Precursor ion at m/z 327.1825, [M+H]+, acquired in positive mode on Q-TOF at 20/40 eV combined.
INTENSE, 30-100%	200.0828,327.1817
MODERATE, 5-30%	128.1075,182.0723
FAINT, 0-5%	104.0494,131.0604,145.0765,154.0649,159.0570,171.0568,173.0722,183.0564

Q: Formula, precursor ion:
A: C18H23N4O2+
Q: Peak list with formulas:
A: 200.0828 C11H10N3O+; 182.0723 C11H8N3+; 128.1075 C7H14NO+
Q: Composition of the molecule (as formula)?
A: C18H22N4O2
Q: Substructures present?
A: urea; benzene ring; morpholine; pyrazole
Q: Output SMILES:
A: Cn1cc(NC(=O)N2CCOC3(CCC3)C2)c(-c2ccccc2)n1
